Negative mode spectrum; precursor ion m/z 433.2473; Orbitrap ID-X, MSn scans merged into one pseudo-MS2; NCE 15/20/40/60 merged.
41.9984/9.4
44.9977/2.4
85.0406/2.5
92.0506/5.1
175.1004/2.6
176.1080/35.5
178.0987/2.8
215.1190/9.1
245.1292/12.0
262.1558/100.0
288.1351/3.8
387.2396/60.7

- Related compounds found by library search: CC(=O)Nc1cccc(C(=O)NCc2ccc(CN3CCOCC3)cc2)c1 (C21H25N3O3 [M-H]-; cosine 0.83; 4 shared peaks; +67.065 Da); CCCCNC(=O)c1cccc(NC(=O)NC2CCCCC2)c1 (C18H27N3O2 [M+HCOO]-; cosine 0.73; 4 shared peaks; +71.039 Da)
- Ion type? [M+HCOO]-
- Formula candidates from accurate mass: C11H33FN10O2S (-0.4 ppm), C15H34F2N4O5 (-1.6 ppm), C21H32N4O3 (+4.3 ppm); 14 CHNOPSFCl formulas within 5 ppm
- Candidate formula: C21H32N4O3
- Product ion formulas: 387.2396 C21H31N4O3-; 262.1558 C14H20N3O2-; 176.1080 C11H14NO-
- Groups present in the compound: amide; urea; benzene ring
- Compound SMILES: O=C(NCCNC(=O)NC1CCCCC1)c1ccc(NC(=O)C(C)(C)C)cc1
